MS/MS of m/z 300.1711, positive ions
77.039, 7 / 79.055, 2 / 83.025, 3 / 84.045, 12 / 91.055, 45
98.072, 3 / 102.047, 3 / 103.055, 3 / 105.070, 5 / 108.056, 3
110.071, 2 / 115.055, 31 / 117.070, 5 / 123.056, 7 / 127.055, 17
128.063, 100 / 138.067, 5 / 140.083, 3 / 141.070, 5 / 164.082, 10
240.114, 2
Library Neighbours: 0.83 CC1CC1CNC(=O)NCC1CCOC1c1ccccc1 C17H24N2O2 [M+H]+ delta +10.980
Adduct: [M+H]+
Formula: C17H21N3O2
Rdbe: 9
Name: (1s,3s)-3-{[(4-methoxy-6-methylpyrimidin-2-yl)amino]methyl}-3-phenylcyclobutan-1-ol
Smiles: C1(CNc2nc(C)cc(OC)n2)(c2ccccc2)CC(O)C1
Instrument: Bruker timsTOF Pro 2
Collision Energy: 60 eV
Ccs: 169.6
